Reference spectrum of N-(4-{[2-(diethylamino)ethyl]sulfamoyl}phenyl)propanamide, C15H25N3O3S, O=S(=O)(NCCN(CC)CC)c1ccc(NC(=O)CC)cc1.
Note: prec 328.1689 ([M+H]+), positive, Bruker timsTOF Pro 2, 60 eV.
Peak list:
large: 72.0809 [C4H10N+], 86.0968 [C5H12N+], 92.0498 [C6H6N+], 100.1126 [C6H14N+], 108.0446, 148.0758 [C9H10NO+]. medium: 65.0388 [C5H5+], 80.0497 [C5H6N+], 91.0539, 93.0337, 94.0654 [C6H8N+], 134.0401.
Ion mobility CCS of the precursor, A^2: 182.8
